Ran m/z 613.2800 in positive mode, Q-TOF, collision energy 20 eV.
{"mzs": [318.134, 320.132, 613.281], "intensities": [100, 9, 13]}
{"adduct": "[2M+Na]+", "formula": "C15H22ClN3O", "fragments": "318.134 C15H22ClN3NaO+", "rdbe": "6"}
